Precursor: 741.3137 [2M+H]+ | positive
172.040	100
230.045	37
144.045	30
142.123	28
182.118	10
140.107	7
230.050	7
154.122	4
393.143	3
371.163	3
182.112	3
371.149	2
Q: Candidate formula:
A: C20H22N2O5
Q: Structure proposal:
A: O=C(OCC(=O)N1CCOC2CCCCC21)c1cc2ccccc2c(=O)[nH]1
Q: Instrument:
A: Bruker timsTOF Pro 2
Q: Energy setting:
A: 60 eV
Q: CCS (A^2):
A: 266.3
